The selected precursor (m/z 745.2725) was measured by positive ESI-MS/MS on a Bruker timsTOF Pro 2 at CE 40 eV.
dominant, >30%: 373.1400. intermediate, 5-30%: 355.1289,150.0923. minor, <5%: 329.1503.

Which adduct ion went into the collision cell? [2M+H]+. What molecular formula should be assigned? C19H20N2O6. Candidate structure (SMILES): o1c(CNC(=O)C2CC(=O)N(c3cc(C)ccc3OC)C2)ccc1C(=O)O.
